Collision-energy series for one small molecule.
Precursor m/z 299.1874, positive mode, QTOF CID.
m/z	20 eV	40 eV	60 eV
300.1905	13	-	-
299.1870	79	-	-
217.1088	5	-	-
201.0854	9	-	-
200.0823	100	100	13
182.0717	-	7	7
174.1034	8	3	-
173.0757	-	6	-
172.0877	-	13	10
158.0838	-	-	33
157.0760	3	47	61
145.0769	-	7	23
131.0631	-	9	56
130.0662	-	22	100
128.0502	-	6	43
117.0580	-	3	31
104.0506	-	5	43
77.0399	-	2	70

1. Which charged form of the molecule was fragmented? [M+H]+
2. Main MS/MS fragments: 200.0823 C11H10N3O+; 172.0877 C10H10N3+; 158.0838 C10H10N2+; 157.0760 C10H9N2+; 145.0769 C9H9N2+; 128.0502 C9H6N+; 77.0399 C6H5+
3. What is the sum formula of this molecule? C17H22N4O
4. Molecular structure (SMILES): CCC1(NC(=O)Nc2cn(-c3ccccc3)nc2C)CCC1
